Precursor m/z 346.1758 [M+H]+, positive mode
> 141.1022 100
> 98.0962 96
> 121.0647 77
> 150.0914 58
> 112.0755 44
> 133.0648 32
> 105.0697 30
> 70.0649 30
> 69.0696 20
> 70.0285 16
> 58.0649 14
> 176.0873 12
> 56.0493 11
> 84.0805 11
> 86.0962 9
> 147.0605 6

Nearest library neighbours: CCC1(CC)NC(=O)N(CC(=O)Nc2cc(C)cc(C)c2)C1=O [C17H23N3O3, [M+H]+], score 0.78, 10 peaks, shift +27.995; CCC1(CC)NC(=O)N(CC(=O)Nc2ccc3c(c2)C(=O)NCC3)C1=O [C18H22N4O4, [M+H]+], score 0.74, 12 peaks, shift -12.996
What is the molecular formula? C18H23N3O4
Product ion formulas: 141.1022 C7H13N2O+; 121.0647 C8H9O+; 98.0962 C6H12N+
Structure, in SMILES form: CCC1(CC)NC(=O)N(CC(=O)N2CCc3ccc(O)cc3C2)C1=O
Which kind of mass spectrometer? Orbitrap ID-X
Energy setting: NCE 60%
